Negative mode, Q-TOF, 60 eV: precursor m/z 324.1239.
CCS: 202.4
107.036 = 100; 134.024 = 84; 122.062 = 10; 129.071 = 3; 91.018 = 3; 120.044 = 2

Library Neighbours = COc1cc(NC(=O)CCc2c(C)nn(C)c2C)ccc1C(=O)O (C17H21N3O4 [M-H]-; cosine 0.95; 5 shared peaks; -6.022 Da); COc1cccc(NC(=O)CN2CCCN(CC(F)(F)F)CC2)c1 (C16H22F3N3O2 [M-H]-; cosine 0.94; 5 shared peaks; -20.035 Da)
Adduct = [M-H]-
Neutral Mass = 325.1314
Candidate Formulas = C19H19NO4 (-0.7 ppm), C13H24ClNO6 (+6.0 ppm), C17H16FN5O (-8.3 ppm); 45 CHNOPSFCl formulas within 10 ppm
Formula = C19H19NO4
Fragments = 134.024 C7H4NO2-, 129.071 C10H9-, 122.062 C7H8NO-
Smiles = C1CC1(C(=O)Nc1ccc(C(=O)O)c(OC)c1)c1cccc(C)c1
